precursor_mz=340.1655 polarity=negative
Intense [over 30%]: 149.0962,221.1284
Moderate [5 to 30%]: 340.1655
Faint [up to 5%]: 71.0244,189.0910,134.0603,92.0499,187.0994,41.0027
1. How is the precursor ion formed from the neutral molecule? [M-H]-
2. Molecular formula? C19H23N3O3
3. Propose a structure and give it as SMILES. Cc1ccc(C(C)C)c(OCC(=O)NNC(=O)Nc2ccccc2)c1
4. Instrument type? Orbitrap ID-X
5. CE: 20% (normalized)
